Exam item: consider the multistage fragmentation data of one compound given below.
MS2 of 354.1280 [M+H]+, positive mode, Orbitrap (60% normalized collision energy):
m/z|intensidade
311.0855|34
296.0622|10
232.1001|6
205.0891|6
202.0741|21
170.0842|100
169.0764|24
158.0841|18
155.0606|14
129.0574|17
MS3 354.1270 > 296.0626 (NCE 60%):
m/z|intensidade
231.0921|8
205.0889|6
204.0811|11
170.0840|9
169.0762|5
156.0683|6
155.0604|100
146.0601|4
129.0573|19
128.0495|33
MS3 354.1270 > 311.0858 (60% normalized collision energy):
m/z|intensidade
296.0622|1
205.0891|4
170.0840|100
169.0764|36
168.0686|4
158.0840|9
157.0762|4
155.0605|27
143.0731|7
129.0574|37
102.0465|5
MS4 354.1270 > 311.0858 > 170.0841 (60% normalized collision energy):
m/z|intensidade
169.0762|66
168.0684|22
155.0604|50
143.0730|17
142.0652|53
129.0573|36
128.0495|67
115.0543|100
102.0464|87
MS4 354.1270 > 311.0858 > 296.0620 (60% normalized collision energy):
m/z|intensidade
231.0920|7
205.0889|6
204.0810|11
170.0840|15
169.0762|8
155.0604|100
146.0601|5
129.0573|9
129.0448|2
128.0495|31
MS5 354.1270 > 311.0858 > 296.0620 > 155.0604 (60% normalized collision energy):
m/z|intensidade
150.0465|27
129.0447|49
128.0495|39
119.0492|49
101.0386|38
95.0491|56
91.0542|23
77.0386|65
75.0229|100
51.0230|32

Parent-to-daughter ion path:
C19H20N3O2S+ -(C3H8N)-> C16H12N2O2S+
C19H20N3O2S+ -(C2H5N)-> C17H15N2O2S+ -(C6H5O2S)-> C11H10N2+
C19H20N3O2S+ -(C2H5N)-> C17H15N2O2S+ -(CH3)-> C16H12N2O2S+ -(C6H5O2S)-> C10H7N2+
Chemical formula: C19H19N3O2S. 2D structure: O=S(=O)(c1ccccc1)c1cnc2c(N3CCNCC3)cccc2c1. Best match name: Intepirdine.
